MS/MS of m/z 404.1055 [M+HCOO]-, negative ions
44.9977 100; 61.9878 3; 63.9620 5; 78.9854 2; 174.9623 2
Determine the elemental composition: C15H22ClN3O3S
SMILES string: c1cc(S(=O)(=O)CCNC(=O)N2CCN(CC)CC2)ccc1Cl
MS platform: Orbitrap ID-X
CE: NCE 60
